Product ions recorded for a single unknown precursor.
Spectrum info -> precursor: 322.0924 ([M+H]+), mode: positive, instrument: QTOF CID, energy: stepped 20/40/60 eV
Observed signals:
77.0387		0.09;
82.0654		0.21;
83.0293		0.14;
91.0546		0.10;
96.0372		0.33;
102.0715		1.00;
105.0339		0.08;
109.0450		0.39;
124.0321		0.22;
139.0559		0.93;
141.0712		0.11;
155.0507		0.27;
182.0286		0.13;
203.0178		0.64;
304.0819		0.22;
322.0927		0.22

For [M+H]+ the neutral molecule weighs 322.0924 - 1.0073 = 321.0851.
Of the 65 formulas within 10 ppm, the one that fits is C13H17F2NO4S (+1.5 ppm, RDBE 5).
Fragment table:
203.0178 C8H8FO3S+, loss of C5H10FNO
124.0321 C7H5FO+, loss of C6H13FNO3S
109.0450 C7H6F+, loss of C6H12FNO4S; fluorobenzyl
102.0715 C5H9FN+, loss of C8H9FO4S
96.0372 C6H5F+, loss of C7H13FNO4S
Observed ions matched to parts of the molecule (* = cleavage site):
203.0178 *S(=O)(=O)c1ccc(OC)c(F)c1C
109.0450 *c1ccc(*)c(F)c1C
102.0715 *CC1CC(F)CN1*
The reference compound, COc1ccc(S(=O)(=O)N2CC(F)CC2CO)c(C)c1F, has the formula C13H17F2NO4S.
Isomers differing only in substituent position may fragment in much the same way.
